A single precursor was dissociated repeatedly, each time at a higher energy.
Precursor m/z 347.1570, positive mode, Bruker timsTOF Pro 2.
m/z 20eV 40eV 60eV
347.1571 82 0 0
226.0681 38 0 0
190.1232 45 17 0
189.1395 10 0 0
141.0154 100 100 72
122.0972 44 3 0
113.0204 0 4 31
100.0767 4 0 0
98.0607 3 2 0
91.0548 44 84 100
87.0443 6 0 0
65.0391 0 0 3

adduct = [M+H]+
fragments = 226.0681 C11H10F2NO2+; 190.1232 C12H16NO+; 141.0154 C7H3F2O+; 113.0204 C6H3F2+
formula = C19H20F2N2O2
smiles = CN(Cc1ccccc1)C(=O)CCCNC(=O)c1ccc(F)cc1F
